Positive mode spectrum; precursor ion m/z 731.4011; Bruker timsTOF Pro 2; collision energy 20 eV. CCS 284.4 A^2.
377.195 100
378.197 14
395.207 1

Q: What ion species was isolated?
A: [2M+Na]+
Q: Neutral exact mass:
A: 354.2056
Q: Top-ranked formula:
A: C20H26N4O2
